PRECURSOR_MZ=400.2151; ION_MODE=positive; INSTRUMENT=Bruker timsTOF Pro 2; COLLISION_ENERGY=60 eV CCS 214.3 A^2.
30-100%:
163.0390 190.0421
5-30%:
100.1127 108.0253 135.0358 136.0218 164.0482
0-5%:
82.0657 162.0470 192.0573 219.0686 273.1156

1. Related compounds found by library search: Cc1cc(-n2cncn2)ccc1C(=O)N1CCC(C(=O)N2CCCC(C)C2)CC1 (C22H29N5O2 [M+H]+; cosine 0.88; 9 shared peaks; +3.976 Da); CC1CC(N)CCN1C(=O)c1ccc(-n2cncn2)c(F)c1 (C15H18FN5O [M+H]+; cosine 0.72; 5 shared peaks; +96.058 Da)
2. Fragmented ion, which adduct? [M+H]+
3. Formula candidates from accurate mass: C21H26FN5O2 (+1.9 ppm), C13H31ClFN9S (-4.4 ppm), C18H32F3NO3S (+5.8 ppm), C11H30N9O5P (-7.3 ppm); 60 CHNOPSFCl formulas within 10 ppm
4. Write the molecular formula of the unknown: C21H26FN5O2
5. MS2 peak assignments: 219.0686 C10H8FN4O+; 190.0421 C9H5FN3O+; 136.0218 C7H3FNO+; 108.0253 C6H3FN+; 100.1127 C6H14N+
6. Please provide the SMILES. CC1CCCN(C(=O)C2CCN(C(=O)c3ccc(-n4cncn4)c(F)c3)CC2)C1
